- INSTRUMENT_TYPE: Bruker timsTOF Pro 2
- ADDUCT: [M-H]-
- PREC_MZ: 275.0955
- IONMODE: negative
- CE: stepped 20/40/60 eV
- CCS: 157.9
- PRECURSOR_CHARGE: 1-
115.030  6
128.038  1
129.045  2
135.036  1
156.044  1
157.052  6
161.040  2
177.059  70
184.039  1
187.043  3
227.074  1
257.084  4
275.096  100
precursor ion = C13H12FN4O2-
formula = C13H13FN4O2
smiles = C1(C(=O)Nc2cccc(F)c2-c2nc[nH]n2)CCCO1
